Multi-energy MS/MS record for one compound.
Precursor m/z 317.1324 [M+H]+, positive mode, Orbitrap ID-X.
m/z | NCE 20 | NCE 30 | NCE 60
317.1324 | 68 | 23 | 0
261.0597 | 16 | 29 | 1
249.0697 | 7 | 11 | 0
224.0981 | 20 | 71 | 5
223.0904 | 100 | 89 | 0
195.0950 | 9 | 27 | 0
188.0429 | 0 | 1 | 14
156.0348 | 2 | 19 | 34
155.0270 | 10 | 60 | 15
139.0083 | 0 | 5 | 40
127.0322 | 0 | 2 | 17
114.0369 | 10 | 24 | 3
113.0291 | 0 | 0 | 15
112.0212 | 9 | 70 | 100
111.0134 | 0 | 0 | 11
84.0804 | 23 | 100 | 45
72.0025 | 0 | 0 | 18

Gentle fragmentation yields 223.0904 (C11H15N2OS+) as the main ion, while stronger fragmentation makes 112.0212 (C5H6NS+) the main ion.
{"fragments": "249.0697 C12H13N2O2S+; 224.0981 C11H16N2OS+; 223.0904 C11H15N2OS+; 195.0950 C10H15N2S+; 156.0348 C6H8N2OS+; 155.0270 C6H7N2OS+; 139.0083 C6H5NOS+; 127.0322 C5H7N2S+", "formula": "C17H20N2O2S", "smiles": "Cc1nc(COc2ccccc2)sc1C(=O)NC1CCCC1"}
